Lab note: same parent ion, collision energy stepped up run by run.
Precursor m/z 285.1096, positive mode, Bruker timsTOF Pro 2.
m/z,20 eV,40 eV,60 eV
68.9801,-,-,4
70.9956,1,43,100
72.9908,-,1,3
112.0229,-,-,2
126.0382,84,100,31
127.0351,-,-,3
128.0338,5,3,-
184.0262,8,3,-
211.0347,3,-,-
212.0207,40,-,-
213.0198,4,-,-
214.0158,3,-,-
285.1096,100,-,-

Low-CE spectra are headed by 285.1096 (C13H21N2OS2+); high-CE spectra are headed by 70.9956 (C3H3S+).
Adduct	[M+H-H2O]+
Fragments	212.0207 C9H10NOS2+; 126.0382 C6H8NS+; 70.9956 C3H3S+
Formula	C13H22N2O2S2
Smiles	CCc1nc(CS(=O)C(C)C(=O)NCC(C)C)cs1
